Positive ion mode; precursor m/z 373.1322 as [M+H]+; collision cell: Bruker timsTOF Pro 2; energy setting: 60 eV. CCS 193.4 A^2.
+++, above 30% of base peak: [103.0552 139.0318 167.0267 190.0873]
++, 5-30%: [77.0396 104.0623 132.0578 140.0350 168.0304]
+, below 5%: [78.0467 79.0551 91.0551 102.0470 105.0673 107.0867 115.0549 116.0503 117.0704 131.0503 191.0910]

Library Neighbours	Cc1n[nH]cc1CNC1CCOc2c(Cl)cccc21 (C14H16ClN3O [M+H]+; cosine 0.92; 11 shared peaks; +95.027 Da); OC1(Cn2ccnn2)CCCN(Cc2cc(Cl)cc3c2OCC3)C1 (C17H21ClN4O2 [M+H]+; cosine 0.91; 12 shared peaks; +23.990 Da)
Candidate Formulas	C20H21ClN2O3 (+2.3 ppm), C16H25ClF3O2P (+4.4 ppm), C14H22F2O9 (+4.7 ppm), C12H26FN4O2PS2 (+8.2 ppm); 113 CHNOPSFCl formulas within 10 ppm
Formula	C20H21ClN2O3
Smiles	c12cc(C(=O)NCc3cc(Cl)cc4c3OCC4)c(=O)[nH]c1CCCCC2
